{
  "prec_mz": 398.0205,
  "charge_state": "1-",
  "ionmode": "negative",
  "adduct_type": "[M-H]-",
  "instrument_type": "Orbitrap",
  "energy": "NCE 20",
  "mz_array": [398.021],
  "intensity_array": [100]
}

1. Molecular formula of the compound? C16H15ClFN3O2S2
